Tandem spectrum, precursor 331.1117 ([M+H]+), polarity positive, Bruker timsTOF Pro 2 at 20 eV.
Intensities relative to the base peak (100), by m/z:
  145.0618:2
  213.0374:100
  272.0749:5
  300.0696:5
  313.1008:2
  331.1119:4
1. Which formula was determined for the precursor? C17H19N2O3S+
2. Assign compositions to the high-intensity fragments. 300.0696 C16H14NO3S+; 272.0749 C15H14NO2S+; 213.0374 C13H9OS+
3. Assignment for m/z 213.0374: C13H9OS+
4. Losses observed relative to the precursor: CH5N (methylamine) to 300.0696
5. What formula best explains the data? C17H18N2O3S
6. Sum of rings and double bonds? 10
7. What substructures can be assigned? amide, alcohol, benzene ring, thiophene
8. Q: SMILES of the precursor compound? CNC(=O)C(O)CNC(=O)c1cc2c(s1)-c1ccccc1CC2
